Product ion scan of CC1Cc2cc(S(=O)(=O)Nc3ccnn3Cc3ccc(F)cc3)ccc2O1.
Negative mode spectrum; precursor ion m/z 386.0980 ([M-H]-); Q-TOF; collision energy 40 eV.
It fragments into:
[m/z: 386.0984 Int.: 1.00 "C19H17FN3O3S-"; m/z: 197.0278 Int.: 0.72 "C9H9O3S-"; m/z: 213.0916 Int.: 0.36; m/z: 276.0455 Int.: 0.21 "C12H10N3O3S-"; m/z: 277.0526 Int.: 0.19; m/z: 198.0678 Int.: 0.15; m/z: 133.0659 Int.: 0.12 "C9H9O-"; m/z: 189.0708 Int.: 0.05; m/z: 237.0330 Int.: 0.05; m/z: 212.0834 Int.: 0.04; m/z: 262.0305 Int.: 0.03; m/z: 161.0521 Int.: 0.03; m/z: 190.0797 Int.: 0.03 "C10H9FN3-"; m/z: 67.0308 Int.: 0.02]
